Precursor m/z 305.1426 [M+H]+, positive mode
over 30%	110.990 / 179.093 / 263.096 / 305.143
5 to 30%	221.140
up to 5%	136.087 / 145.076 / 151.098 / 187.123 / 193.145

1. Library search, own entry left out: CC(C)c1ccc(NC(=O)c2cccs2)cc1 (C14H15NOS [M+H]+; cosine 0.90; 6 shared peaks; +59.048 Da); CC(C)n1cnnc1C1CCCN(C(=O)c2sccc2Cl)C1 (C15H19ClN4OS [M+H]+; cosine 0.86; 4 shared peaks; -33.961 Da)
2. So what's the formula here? C15H20N4OS
3. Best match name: 4-[4-(PROPAN-2-YL)-4H-1,2,4-TRIAZOL-3-YL]-1-(THIOPHENE-2-CARBONYL)PIPERIDINE
4. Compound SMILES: CC(C)n1cnnc1C1CCN(C(=O)c2cccs2)CC1
5. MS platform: Orbitrap ID-X
6. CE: NCE 30
